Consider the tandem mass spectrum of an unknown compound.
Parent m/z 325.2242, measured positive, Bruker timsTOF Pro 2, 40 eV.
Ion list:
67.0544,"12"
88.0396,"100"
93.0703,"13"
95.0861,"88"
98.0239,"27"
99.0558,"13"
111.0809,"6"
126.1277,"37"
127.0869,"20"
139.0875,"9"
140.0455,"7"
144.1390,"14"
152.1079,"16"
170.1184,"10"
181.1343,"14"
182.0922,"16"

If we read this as [M+H]+, the neutral should be 325.2242 - 1.0073 = 324.2169 Da.
Q: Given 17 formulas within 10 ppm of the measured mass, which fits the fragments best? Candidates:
C9H28N10OS +0.3 ppm, 78%
C16H28N4O3 +2.4 ppm, 100%
C10H29N8O2P +5.6 ppm, 78%
C14H27F3N4O +10.0 ppm, 80%
Result: C16H28N4O3 explains the most MS/MS signal at +2.4 ppm, RDBE 5.
Breaking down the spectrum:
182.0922 C8H12N3O2+, loss of C8H17NO
152.1079 C9H14NO+, loss of C7H15N3O2
127.0869 C6H11N2O+, loss of C10H18N2O2
126.1277 C8H16N+, loss of C8H13N3O3
95.0861 C7H11+, loss of C9H18N4O3
Structural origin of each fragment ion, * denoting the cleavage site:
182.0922 *C(=O)NCCc1nc(C(C)C)no1
152.1079 *C(=O)N(C)CC1CCCCC1*
127.0869 *Cc1nc(C(C)C)no1
126.1277 *C1CCCCC1CN(*)C
Conclusion: 1-[(2-hydroxycyclohexyl)methyl]-1-methyl-3-{2-[3-(propan-2-yl)-1,2,4-oxadiazol-5-yl]ethyl}urea, C16H28N4O3, CC(C)c1noc(CCNC(=O)N(C)CC2CCCCC2O)n1.
